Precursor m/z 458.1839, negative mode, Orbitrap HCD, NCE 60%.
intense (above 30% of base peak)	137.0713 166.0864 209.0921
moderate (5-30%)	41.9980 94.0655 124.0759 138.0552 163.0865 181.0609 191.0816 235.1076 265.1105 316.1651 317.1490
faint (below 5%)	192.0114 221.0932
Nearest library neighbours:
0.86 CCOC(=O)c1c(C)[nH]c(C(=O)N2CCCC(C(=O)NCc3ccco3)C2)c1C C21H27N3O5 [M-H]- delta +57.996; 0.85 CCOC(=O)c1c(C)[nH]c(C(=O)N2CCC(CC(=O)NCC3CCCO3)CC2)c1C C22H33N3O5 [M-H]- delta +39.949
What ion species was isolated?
[M-H]-
Possible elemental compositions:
C12H30ClF4N9OS (-1.5 ppm), C24H30ClN3O4 (-2.8 ppm), C15H23F6N9O (-3.9 ppm), C20H25F4N5O3 (+4.0 ppm), C26H26FN5S (+4.1 ppm); 94 CHNOPSFCl formulas within 5 ppm
Elemental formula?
C24H30ClN3O4
Write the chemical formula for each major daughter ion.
235.1076 C12H15N2O3-, 209.0921 C10H13N2O3-, 166.0864 C9H12NO2-, 137.0713 C7H9N2O-, 41.9980 CNO-
Any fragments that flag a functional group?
41.9980 = cyanate
Structural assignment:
CCOC(=O)c1c(C)[nH]c(C(=O)N2CCC(CC(=O)NCc3ccccc3Cl)CC2)c1C
